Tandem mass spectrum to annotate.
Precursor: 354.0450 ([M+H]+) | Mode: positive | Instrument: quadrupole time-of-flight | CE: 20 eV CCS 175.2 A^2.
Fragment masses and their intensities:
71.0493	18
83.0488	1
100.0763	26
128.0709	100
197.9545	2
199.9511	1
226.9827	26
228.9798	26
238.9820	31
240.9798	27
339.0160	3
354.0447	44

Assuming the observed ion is [M+H]+, M is 354.0450 - 1.0073 = 353.0377 Da.
Elemental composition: C14H16BrN3O3, +0.6 ppm, RDBE 8.
Reading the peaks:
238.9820 C9H8BrN2O+, loss of C5H9NO2
226.9827 C8H8BrN2O+, loss of C6H9NO2
100.0763 C5H10NO+, loss of C9H7BrN2O2
71.0493 C4H7O+, loss of C10H10BrN3O2
The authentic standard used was 1-[(2S,3S)-2-[3-(5-bromo-2-methoxyphenyl)-1,2,4-oxadiazol-5-yl]oxolan-3-yl]methanamine, C14H16BrN3O3, SMILES c1(-c2cc(Br)ccc2OC)noc(C2OCCC2CN)n1.
